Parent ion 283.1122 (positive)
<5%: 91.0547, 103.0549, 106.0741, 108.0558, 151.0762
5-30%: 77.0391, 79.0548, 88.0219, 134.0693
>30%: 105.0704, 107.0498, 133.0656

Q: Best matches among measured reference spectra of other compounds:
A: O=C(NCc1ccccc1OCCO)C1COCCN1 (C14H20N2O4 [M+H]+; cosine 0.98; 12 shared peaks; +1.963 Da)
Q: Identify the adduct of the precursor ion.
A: [M+H]+
Q: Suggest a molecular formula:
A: C13H18N2O3S
Q: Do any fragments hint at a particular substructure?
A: 91.0547 = benzyl/tropylium; 77.0391 = phenyl
Q: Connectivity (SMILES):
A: C1(C(=O)NCc2ccccc2OCCO)CSCN1
Q: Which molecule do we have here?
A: N-{[2-(2-hydroxyethoxy)phenyl]methyl}-1,3-thiazolidine-4-carboxamide
Q: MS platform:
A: Bruker timsTOF Pro 2
Q: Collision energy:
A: 40 eV
Q: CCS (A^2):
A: 162.7
